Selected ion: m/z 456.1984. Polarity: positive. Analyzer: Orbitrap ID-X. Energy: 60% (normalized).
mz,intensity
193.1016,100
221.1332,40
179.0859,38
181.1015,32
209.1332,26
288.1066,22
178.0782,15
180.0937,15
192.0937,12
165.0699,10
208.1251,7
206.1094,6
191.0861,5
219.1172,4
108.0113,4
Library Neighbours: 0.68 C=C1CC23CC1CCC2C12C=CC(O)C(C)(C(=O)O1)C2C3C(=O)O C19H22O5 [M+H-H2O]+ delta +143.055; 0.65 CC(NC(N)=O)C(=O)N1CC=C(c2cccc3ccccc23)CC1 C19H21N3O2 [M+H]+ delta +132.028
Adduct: [M+NH4]+
Formula: C21H30N2O4S2
Smiles: c1cc(-c2ccc(C(C)CNS(=O)(=O)C(C)C)cc2)ccc1CCNS(C)(=O)=O
Name: Mibampator
